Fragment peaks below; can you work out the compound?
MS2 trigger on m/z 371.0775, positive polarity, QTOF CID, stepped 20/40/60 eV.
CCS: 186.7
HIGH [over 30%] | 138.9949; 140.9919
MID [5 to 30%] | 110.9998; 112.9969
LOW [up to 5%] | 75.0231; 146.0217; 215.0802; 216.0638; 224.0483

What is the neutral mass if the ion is [M+H]+? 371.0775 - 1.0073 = 370.0702 Da.
Formula: C17H14ClF3N2O2, +1.7 ppm, RDBE 10 (one of 165 candidates at 10 ppm).
Major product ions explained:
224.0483 C11H11ClNO2+, loss of C6H4F3N
146.0217 C6H3F3N+, loss of C11H12ClNO2
138.9949 C7H4ClO+, loss of C10H11F3N2O
Matched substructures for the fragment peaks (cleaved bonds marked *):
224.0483 *C(=O)CCCNC(=O)c1ccc(Cl)cc1
146.0217 *Nc1ccc(F)c(F)c1F
138.9949 *C(=O)c1ccc(Cl)cc1
Result: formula C17H14ClF3N2O2, SMILES O=C(CCCNC(=O)c1ccc(Cl)cc1)Nc1ccc(F)c(F)c1F
